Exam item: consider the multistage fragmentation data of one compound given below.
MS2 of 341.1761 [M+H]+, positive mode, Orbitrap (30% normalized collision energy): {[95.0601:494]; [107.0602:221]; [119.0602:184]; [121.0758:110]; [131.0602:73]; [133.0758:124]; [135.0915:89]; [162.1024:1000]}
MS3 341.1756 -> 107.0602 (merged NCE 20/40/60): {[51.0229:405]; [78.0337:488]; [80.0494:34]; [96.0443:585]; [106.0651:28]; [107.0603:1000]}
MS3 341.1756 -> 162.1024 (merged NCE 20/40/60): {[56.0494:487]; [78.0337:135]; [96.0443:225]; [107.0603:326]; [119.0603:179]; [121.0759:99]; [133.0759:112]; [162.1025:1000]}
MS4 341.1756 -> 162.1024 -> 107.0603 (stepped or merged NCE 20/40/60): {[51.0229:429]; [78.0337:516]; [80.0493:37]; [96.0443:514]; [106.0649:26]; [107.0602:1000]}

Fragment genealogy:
C22H21N4+ -(C16H14N2)-> C6H7N2+
C22H21N4+ -(C13H9N)-> C9H12N3+ -(C3H5N)-> C6H7N2+
{"formula": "C22H20N4", "name": "N-(9H-fluoren-9-ylidene)-4-(2-pyridinyl)-1-piperazinamine", "smiles": "c1ccc2c(c1)-c1ccccc1C2=NN1CCN(c2ccccn2)CC1"}
